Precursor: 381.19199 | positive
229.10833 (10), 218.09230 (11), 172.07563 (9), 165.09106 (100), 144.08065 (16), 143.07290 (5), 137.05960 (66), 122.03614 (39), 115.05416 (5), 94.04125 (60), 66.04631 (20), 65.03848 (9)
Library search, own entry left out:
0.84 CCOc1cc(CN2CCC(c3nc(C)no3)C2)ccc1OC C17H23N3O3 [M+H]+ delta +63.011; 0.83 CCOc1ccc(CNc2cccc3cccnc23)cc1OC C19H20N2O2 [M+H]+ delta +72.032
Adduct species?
[M+H]+
neutral_monoisotopic_mass:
380.1848
Which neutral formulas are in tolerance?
C21H24N4O3 (-0.3 ppm), C12H26FN8O3P (-0.6 ppm), C13H28N6O5S (+1.4 ppm), C18H25FN4O4 (-3.3 ppm); 34 CHNOPSFCl formulas within 5 ppm
Which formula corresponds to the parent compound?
C21H24N4O3
Ion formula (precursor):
C21H25N4O3+
Note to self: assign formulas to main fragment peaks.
165.09106 C10H13O2+; 137.05960 C8H9O2+; 94.04125 C6H6O+
Functional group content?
amide; methoxy; benzene ring
Suggested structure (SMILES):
n1(-c2ccc(C)c(C)c2)cc(C(=O)NCc2ccc(OC)c(OCC)c2)nn1
Instrument:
Orbitrap ID-X, MSn scans merged into one pseudo-MS2
CE:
NCE 15/20/40/60 merged
